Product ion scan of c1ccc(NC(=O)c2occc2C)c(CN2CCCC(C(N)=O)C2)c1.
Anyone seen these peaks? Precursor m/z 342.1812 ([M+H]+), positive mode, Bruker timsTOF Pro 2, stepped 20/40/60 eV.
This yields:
```text
77.040 ... 36;
104.050 ... 57;
109.029 ... 75;
112.077 ... 22;
129.103 ... 92;
130.066 ... 29;
132.045 ... 1000;
158.061 ... 33;
167.074 ... 63;
168.081 ... 57;
186.092 ... 151;
214.087 ... 368;
342.182 ... 498
```
